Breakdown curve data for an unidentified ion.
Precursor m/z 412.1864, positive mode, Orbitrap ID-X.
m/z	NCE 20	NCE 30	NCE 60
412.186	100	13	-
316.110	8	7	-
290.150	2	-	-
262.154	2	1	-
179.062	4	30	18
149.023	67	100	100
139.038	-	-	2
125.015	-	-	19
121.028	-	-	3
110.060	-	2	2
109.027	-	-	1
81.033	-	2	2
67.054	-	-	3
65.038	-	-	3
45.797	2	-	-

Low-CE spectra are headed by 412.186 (C22H26N3O5+); high-CE spectra are headed by 149.023 (C8H5O3+).
Adduct	[M+H]+
Fragments	149.023 C8H5O3+
Formula	C22H25N3O5
Smiles	Cc1oc(C2CCN(C(=O)c3ccc4c(c3)OCO4)CC2)nc1C(=O)N1CCCC1
Name	1-(2H-1,3-BENZODIOXOLE-5-CARBONYL)-4-[5-METHYL-4-(PYRROLIDINE-1-CARBONYL)-1,3-OXAZOL-2-YL]PIPERIDINE
